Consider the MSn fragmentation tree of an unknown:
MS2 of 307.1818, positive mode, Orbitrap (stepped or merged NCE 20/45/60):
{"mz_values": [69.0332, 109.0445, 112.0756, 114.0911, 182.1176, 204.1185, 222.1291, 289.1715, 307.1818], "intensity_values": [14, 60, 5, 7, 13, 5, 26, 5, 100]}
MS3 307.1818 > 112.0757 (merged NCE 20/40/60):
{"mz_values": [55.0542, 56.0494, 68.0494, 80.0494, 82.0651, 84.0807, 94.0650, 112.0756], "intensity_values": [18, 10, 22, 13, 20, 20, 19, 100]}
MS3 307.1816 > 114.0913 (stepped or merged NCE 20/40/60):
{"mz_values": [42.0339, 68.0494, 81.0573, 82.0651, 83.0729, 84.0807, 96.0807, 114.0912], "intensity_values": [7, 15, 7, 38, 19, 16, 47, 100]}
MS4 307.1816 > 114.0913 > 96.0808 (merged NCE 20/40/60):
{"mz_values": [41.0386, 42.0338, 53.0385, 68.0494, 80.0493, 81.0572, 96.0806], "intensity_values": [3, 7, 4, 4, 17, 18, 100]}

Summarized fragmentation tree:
C17H24FN2O2+ -(C11H14FNO)-> C6H10NO+
C17H24FN2O2+ -(C11H12FNO)-> C6H12NO+ -(H2O)-> C6H10N+
Adduct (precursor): [M+H]+
Provide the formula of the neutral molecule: C17H23FN2O2
Annotated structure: O=C(NC1CN(Cc2cccc(F)c2)CCC1CO)C1CC1
